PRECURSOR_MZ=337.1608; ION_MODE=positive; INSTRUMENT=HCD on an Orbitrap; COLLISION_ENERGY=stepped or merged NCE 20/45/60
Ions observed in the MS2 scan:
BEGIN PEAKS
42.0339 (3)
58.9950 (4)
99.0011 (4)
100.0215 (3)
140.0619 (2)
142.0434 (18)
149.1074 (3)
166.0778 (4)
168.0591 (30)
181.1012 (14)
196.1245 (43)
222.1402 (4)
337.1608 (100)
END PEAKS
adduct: [M+H]+
formula: C15H21FN6S
groups: piperazine; pyrimidine; aryl fluoride
smiles: n1nc(N2CCN(c3ncnc(C(C)(C)C)c3F)CC2)sc1C
